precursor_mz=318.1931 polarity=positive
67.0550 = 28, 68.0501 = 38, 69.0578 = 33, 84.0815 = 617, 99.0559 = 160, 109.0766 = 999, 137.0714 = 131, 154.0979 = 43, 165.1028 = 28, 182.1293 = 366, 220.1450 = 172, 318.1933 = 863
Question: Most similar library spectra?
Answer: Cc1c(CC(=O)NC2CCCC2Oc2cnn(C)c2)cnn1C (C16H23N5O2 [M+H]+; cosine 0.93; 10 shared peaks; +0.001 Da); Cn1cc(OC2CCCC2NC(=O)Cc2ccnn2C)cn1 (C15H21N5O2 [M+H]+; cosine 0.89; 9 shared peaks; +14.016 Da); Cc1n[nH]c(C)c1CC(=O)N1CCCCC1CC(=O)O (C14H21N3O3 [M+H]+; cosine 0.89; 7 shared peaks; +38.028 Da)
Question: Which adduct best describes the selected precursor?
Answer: [M+H]+
Question: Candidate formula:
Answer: C16H23N5O2
Question: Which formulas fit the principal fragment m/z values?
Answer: 182.1293 C9H16N3O+; 109.0766 C6H9N2+; 84.0815 C5H10N+
Question: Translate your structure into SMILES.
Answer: Cc1n[nH]c(C)c1CC(=O)NC1CCCC1Oc1cnn(C)c1
Question: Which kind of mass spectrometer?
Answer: Bruker timsTOF Pro 2
Question: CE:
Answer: stepped 20/40/60 eV
Question: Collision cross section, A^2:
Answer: 171.4
